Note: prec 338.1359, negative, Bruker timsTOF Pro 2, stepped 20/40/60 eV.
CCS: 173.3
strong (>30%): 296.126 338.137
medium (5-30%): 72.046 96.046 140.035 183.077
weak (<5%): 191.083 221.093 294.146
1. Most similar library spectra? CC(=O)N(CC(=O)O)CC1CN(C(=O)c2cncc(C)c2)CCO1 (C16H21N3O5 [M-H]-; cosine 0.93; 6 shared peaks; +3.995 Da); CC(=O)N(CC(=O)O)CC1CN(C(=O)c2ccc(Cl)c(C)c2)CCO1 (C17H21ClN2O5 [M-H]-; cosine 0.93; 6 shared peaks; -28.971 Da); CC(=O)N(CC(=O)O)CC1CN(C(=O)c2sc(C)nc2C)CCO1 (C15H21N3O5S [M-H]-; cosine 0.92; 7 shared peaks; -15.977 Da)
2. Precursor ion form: [M-H]-
3. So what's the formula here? C15H21N3O6
4. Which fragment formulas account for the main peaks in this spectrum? 296.126 C13H18N3O5-, 294.146 C14H20N3O4-, 221.093 C11H13N2O3-, 183.077 C8H11N2O3-, 140.035 C6H6NO3-, 96.046 C5H6NO-, 72.046 C3H6NO-
5. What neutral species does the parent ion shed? C2H2O (ketene) to 296.126, CO2 (carbon dioxide) to 294.146
6. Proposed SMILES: CC(=O)N(CC(=O)O)CC1CN(C(=O)c2c(C)noc2C)CCO1
7. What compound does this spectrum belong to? 2-(N-{[4-(3,5-dimethyl-1,2-oxazole-4-carbonyl)morpholin-2-yl]methyl}acetamido)acetic acid
